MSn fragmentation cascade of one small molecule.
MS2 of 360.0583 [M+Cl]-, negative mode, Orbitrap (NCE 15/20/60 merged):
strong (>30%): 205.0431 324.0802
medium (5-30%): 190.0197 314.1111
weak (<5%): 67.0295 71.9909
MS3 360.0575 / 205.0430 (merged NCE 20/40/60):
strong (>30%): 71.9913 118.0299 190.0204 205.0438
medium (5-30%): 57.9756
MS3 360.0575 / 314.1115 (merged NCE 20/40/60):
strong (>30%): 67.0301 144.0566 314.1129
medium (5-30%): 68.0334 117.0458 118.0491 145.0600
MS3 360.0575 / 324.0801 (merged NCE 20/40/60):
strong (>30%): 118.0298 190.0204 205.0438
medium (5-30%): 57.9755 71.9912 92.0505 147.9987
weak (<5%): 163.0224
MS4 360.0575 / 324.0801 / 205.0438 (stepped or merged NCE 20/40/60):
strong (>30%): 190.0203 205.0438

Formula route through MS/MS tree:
C17H15ClN3O2S-, minus ClH gives C17H14N3O2S-, minus C7H5NO gives C10H9N2OS-
FORMULA: C17H15N3O2S
SMILES: c1ccccc1NC(=O)Nc1nc(-c2ccc(OC)cc2)cs1
